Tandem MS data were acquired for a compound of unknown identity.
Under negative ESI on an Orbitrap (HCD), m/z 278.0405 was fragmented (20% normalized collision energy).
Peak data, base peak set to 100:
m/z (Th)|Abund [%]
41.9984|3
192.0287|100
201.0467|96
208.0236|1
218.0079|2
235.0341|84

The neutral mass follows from [M-H]- as 278.0405 + 1.0073 = 279.0478 Da.
Even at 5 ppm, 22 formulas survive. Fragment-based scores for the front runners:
C12H10FN3O2S 0.0 ppm, 100%
C6H9F4N3O5 -0.2 ppm, 66%
C11H12ClF2NO3 +1.4 ppm, 30%
C10H12F2NO4P +2.1 ppm, 30%
Fragments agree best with C12H10FN3O2S, which has 9 rings plus double bonds and a 0.0 ppm error.
How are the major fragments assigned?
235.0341 C11H8FN2OS-, loss of isocyanic acid (CHNO)
192.0287 C10H7FNS-, loss of C2H2N2O2
Identified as TPCA-1 (C12H10FN3O2S); SMILES: NC(=O)Nc1sc(-c2ccc(F)cc2)cc1C(N)=O
State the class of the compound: Thiophene carboxylic acids and derivatives
